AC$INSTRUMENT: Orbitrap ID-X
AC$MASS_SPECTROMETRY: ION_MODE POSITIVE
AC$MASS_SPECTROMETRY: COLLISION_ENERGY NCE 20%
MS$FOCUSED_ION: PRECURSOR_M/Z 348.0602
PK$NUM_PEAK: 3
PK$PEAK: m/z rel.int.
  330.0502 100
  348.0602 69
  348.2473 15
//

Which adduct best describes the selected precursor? [M+H]+
What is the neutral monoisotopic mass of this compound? 347.0532
Precursor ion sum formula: C14H20BrFNO3+
What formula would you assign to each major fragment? 330.0502 C14H18BrFNO2+
Which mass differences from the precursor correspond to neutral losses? H2O (water) to 330.0502
What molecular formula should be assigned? C14H19BrFNO3
Can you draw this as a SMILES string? CC(O)(CN1CC(O)CC1CO)c1ccc(Br)cc1F
Name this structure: (3R,5S)-1-[2-(4-bromo-2-fluorophenyl)-2-hydroxypropyl]-5-(hydroxymethyl)pyrrolidin-3-ol
